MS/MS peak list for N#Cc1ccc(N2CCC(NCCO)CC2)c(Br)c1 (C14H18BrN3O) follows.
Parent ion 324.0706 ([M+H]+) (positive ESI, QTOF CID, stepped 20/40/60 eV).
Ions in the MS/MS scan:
143.0604 <2> 155.0611 <6> 169.0768 <2> 179.9450 <3> 206.9558 <16> 207.9508 <4> 208.9713 <15> 234.9868 <5> 263.0184 <100> 324.0710 <37>
Ion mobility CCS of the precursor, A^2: 168.2
